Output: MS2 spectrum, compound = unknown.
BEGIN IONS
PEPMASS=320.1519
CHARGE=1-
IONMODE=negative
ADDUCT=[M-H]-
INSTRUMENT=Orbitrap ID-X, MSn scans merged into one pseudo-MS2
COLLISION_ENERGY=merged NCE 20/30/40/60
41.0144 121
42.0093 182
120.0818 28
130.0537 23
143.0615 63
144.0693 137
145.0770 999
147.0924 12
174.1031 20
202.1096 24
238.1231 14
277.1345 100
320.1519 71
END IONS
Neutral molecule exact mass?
321.1590
Formula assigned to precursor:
C18H18N5O-
Which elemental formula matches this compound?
C18H19N5O
Unsaturation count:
12
Functional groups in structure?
amide; benzene ring
In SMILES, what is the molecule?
Cc1ccc(-n2nnnc2CNC(=O)Cc2ccccc2)cc1C
